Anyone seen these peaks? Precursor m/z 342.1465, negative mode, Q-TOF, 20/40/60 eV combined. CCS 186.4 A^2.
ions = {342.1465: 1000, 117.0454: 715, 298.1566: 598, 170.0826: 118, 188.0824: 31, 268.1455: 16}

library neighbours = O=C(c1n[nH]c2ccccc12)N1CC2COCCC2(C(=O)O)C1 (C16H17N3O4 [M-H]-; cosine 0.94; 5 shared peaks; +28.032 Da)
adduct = [M-H]-
neutral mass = 343.1532
formula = C18H21N3O4
groups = carboxylic acid; amide; benzene ring; pyrrolidine; imidazole
smiles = CC(C(=O)N1CC2COCCC2(C(=O)O)C1)n1cnc2ccccc21
name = (3aS,7aS)-2-[2-(1H-1,3-benzodiazol-1-yl)propanoyl]-octahydropyrano[3,4-c]pyrrole-7a-carboxylic acid
